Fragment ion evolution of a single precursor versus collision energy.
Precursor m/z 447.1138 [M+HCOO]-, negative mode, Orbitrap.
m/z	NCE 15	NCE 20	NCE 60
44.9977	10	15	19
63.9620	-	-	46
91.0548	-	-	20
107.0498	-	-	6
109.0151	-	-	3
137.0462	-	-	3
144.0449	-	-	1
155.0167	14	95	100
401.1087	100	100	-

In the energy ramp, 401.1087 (C19H18FN4O3S-) starts as the base peak and 155.0167 (C7H7O2S-) ends as it.
Fragments	401.1087 C19H18FN4O3S-; 155.0167 C7H7O2S-; 91.0548 C7H7-; 63.9620 O2S-
Formula	C19H19FN4O3S
Smiles	Cc1ccc(S(=O)(=O)CCC(=O)Nc2ncn(Cc3cccc(F)c3)n2)cc1
